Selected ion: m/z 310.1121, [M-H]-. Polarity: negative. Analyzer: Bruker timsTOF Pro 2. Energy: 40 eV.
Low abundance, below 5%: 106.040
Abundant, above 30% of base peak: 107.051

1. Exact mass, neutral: 311.1191
2. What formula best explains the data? C15H21NO4S
3. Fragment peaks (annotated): 107.051 C7H7O-
4. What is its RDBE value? 6
5. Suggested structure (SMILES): O=C(CC1CCS(=O)(=O)C1)NCCOc1ccc(C)cc1
6. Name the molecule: 2-(1,1-dioxo-1lambda6-thiolan-3-yl)-N-[2-(4-methylphenoxy)ethyl]acetamide
